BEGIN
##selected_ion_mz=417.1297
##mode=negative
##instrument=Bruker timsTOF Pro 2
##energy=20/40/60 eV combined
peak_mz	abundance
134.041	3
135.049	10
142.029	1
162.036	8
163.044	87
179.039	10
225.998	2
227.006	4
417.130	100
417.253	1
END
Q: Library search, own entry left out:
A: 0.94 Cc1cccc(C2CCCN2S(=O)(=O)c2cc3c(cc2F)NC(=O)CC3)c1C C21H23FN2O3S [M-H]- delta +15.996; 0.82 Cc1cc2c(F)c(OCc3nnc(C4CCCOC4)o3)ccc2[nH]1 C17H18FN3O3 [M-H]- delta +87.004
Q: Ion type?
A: [M-H]-
Q: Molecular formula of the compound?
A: C21H23FN2O4S
Q: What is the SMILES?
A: CCOc1ccc(C2CCCN2S(=O)(=O)c2cc3c(cc2F)NC(=O)CC3)cc1
Q: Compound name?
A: 6-{[2-(4-ethoxyphenyl)pyrrolidin-1-yl]sulfonyl}-7-fluoro-1,2,3,4-tetrahydroquinolin-2-one
